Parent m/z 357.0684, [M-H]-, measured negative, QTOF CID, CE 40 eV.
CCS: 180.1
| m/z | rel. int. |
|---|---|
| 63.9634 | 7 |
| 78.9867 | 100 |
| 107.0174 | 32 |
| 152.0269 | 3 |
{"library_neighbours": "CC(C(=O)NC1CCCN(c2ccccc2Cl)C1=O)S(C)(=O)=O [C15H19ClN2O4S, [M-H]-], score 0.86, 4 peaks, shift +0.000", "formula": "C15H19ClN2O4S", "smiles": "CCS(=O)(=O)CC(=O)NC1CCCN(c2ccccc2Cl)C1=O", "name": "N-[1-(2-chlorophenyl)-2-oxopiperidin-3-yl]-2-(ethanesulfonyl)acetamide"}
